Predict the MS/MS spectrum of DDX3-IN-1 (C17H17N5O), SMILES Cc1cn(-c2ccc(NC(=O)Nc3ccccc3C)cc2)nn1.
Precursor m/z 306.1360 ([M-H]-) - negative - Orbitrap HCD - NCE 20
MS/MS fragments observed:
major [> 30 %]: 173.0832 [C9H9N4-]
moderate [5–30 %]: 130.0535 [C8H6N2-]	145.0771
minor [≤ 5 %]: 106.0660 [C7H8N-]	171.0565
